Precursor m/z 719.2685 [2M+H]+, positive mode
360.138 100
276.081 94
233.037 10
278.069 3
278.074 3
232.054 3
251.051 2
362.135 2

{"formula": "C18H21N3O3S", "precursor_ion": "C36H43N6O6S2+", "instrument": "Bruker timsTOF Pro 2", "collision_energy": "20/40/60 eV combined", "ccs": "276.4"}
